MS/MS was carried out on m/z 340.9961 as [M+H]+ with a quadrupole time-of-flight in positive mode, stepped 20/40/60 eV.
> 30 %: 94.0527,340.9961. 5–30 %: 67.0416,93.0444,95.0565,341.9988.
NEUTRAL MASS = 339.9881
FORMULA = C13H13BrN2O2S
SMILES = Cc1cc(C)c(S(=O)(=O)Nc2cccnc2)cc1Br
